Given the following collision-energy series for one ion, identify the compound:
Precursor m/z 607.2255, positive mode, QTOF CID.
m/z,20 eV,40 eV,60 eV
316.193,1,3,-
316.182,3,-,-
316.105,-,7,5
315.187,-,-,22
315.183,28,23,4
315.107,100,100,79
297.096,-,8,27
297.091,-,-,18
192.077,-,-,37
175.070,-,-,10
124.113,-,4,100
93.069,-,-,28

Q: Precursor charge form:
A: [2M+Na]+
Q: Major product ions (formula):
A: 297.096 C13H14N4NaO3+
Q: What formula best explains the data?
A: C13H16N4O4
Q: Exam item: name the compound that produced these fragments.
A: methyl 2-({5,7-dimethylpyrazolo[1,5-a]pyrimidin-3-yl}formamido)-3-hydroxypropanoate
Q: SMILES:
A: COC(=O)C(CO)NC(=O)c1cnn2c(C)cc(C)nc12
